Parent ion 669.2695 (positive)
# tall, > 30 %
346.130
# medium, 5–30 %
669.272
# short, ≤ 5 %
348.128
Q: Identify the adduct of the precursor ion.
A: [2M+Na]+
Q: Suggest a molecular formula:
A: C16H22ClN3O2
Q: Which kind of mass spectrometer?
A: Bruker timsTOF Pro 2
Q: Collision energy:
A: 20 eV
Q: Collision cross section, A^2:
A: 266.9
